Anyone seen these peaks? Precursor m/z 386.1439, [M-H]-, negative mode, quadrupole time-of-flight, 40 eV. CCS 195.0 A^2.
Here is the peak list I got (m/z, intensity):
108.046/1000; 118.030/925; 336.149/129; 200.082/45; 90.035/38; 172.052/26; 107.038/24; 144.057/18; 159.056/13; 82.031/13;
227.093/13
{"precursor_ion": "C19H18F2N5O2-", "fragments": "336.149 C18H18N5O2-, 200.082 C11H10N3O-, 118.030 C7H4NO-, 108.046 C6H6NO-, 90.035 C6H4N-", "formula": "C19H19F2N5O2", "rdbe": "12", "groups": "amide; tertiary amine; aniline nitrogen; nitrile; benzene ring; pyridine; piperazine", "smiles": "c1ccc(NC(=O)CN2CCN(c3cc(C#N)ccn3)CC2)c(OC(F)F)c1"}
